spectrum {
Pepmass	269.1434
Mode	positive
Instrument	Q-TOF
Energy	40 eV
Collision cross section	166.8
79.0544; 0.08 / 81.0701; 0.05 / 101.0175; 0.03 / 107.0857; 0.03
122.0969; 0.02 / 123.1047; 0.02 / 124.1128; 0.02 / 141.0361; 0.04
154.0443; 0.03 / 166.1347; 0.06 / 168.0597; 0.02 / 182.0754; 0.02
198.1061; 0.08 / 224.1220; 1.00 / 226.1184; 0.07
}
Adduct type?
[M+H]+
Mass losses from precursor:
CH3NO (formamide (or NH3 + CO)) to 224.1220
Determine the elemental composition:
C12H20N4OS
Exam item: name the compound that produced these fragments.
2-{[3-(2-cyclopentylethyl)-1H-1,2,4-triazol-5-yl]sulfanyl}propanamide
Report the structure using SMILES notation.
CC(Sc1nc(CCC2CCCC2)n[nH]1)C(N)=O
